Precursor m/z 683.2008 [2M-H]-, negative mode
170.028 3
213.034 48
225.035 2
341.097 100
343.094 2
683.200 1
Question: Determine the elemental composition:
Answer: C18H18N2O3S
Question: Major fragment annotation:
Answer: 341.097 C18H17N2O3S-; 213.034 C8H9N2O3S-; 170.028 C7H8NO2S-
Question: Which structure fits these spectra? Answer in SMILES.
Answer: Cc1ccc(S(N)(=O)=O)c(C(=O)NC2C3Cc4ccccc4C32)c1
Question: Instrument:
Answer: Bruker timsTOF Pro 2
Question: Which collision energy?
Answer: 20/40/60 eV combined
Question: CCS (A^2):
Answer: 260.3
